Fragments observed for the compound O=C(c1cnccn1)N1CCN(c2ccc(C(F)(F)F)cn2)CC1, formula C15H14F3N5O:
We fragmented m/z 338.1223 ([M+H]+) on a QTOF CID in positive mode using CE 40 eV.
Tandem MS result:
# above 30% of base peak
79.0297, 106.0406, 107.0246, 150.0667, 189.0641
# 5-30%
142.0468, 146.0219, 163.0497, 169.0581, 176.0824, 187.0484, 215.0799, 295.0804, 318.1170, 320.1133
# below 5%
132.0563, 146.0721, 162.0533, 230.0898
Ion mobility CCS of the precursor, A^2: 169.4
